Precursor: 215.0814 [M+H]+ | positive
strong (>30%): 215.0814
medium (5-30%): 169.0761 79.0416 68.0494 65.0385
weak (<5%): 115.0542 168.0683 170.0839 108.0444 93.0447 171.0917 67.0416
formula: C12H10N2O2
precursor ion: C12H11N2O2+
fragments: 170.0839 C11H10N2+; 169.0761 C11H9N2+; 168.0683 C11H8N2+; 108.0444 C6H6NO+; 79.0416 C5H5N+
rdbe: 9
smiles: O=C(O)c1ccc(Nc2cccnc2)cc1
instrument: Orbitrap ID-X, MSn scans merged into one pseudo-MS2
collision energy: stepped or merged NCE 20/40/60
